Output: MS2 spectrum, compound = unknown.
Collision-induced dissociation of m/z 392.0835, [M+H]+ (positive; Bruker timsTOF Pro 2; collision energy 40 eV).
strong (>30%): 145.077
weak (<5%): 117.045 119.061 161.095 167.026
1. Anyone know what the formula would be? C18H18ClN3O3S
2. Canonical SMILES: Cc1cccc2nc(CNS(=O)(=O)c3cc(Cl)c4c(c3)CC(C)O4)cn12
3. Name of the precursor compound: 7-chloro-2-methyl-N-({5-methylimidazo[1,2-a]pyridin-2-yl}methyl)-2,3-dihydro-1-benzofuran-5-sulfonamide
